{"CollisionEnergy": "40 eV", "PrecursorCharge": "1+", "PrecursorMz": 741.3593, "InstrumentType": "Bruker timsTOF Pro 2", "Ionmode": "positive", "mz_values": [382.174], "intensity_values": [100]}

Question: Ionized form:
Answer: [2M+Na]+
Question: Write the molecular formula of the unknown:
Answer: C19H25N3O4
Question: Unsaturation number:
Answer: 9
